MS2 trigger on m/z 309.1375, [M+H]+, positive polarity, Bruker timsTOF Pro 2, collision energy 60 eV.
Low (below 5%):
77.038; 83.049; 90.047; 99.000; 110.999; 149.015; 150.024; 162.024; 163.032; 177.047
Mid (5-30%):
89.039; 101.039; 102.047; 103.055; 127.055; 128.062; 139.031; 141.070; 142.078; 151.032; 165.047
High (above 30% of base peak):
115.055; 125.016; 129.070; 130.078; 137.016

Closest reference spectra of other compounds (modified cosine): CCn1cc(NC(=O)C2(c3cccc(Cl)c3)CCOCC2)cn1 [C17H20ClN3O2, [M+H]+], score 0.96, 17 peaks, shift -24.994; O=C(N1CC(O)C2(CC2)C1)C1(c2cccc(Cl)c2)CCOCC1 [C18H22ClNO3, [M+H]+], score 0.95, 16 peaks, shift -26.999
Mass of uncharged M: 308.1292
Molecular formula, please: C16H21ClN2O2
Which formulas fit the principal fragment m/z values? 142.078 C11H10+; 137.016 C8H6Cl+; 130.078 C10H10+; 129.070 C10H9+; 128.062 C10H8+; 125.016 C7H6Cl+; 115.055 C9H7+; 103.055 C8H7+
Propose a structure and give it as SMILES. c1(C2(C(=O)N3CCC(N)C3)CCOCC2)cccc(Cl)c1
